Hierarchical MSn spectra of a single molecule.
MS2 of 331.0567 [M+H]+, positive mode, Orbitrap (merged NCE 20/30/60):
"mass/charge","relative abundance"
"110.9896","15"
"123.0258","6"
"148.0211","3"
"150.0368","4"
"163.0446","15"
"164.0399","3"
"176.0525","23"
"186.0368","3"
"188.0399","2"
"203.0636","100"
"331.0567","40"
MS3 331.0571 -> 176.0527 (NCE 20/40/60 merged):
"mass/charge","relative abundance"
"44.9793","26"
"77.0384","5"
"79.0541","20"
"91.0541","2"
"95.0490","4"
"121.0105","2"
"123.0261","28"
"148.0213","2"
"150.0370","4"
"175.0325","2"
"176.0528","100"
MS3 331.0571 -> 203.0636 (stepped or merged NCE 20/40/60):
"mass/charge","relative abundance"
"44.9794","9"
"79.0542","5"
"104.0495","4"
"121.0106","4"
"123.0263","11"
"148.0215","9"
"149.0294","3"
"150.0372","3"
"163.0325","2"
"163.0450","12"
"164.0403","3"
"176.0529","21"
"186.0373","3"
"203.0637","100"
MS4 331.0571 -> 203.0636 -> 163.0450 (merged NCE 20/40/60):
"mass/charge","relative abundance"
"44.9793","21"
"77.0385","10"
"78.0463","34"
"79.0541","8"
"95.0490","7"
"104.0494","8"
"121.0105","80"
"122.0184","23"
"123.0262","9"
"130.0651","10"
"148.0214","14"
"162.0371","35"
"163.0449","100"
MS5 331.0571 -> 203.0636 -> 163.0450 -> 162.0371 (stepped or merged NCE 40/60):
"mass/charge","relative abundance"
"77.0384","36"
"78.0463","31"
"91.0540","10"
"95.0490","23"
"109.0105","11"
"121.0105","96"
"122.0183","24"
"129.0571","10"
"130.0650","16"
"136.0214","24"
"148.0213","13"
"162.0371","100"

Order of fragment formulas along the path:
C16H15N2O2S2+ -(C6H5NO2S)-> C10H10NS+
C16H15N2O2S2+ -(C5H4O2S)-> C11H11N2S+ -(C2H2N)-> C9H9NS+ -(H)-> C9H8NS+
FORMULA: C16H14N2O2S2
SMILES: Cc1cccc2sc(N3CC(OC(=O)c4ccsc4)C3)nc12
